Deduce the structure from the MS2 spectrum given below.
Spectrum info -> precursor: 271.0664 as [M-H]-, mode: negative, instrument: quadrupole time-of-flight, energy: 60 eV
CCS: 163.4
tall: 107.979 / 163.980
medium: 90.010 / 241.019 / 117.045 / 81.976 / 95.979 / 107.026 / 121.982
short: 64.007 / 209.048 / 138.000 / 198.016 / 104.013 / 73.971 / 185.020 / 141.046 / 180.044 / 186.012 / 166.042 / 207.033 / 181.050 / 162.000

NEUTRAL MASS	272.0732
FORMULA	C13H12N4OS
RDBE	10
NAME	N-[4-cyano-3-(methylsulfanyl)-1-phenyl-1H-pyrazol-5-yl]acetamide
SMILES	CSc1nn(-c2ccccc2)c(NC(C)=O)c1C#N
